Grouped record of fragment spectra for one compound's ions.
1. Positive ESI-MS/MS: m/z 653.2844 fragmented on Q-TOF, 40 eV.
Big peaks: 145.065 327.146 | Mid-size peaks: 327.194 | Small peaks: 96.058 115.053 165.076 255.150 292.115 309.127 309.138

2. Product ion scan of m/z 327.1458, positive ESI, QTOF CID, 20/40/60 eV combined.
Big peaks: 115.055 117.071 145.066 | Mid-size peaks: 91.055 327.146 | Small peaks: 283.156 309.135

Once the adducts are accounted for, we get 326.1386 from 653.2844 as [2M+H]+; 326.1385 from 327.1458 as [M+H]+.
{"formula": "C17H18N4O3", "fragments": "from the [M+H]+ precursor, 283.156 C16H19N4O+; 145.066 C10H9O+; 117.071 C9H9+; 115.055 C9H7+; 91.055 C7H7+", "smiles": "Cc1nnc2n1CC(C(=O)O)N(C(=O)c1cccc3c1CCC3)C2"}
